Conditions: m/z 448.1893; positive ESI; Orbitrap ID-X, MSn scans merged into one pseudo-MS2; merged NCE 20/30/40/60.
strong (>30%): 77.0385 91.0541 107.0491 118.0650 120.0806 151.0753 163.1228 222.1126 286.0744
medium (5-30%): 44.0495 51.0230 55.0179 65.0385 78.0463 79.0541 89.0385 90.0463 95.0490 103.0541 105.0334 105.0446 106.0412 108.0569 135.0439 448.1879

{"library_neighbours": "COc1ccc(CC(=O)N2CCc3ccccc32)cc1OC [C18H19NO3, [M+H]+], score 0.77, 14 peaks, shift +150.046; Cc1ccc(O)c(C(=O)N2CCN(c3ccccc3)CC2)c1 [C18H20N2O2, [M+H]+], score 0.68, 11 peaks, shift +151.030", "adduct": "[M+H]+", "neutral_mass": "447.1828", "formula": "C22H29N3O5S", "fragments": "151.0753 C9H11O2+; 120.0806 C8H10N+; 107.0491 C7H7O+", "smiles": "COc1ccc(CC(=O)NCCS(=O)(=O)N2CCN(c3ccccc3)CC2)cc1OC"}
